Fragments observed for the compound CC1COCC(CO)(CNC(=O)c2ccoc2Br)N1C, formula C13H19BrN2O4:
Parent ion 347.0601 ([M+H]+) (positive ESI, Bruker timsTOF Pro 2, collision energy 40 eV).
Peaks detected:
**Major (>30%)** 140.1077, 172.9238
**Moderate (5-30%)** 72.0817, 82.0662, 84.0821, 86.0972, 100.0767, 102.0922, 128.1077, 158.1183
**Minor (<5%)** 70.0658, 112.1121, 144.1028, 171.9395
Ion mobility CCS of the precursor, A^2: 166.8
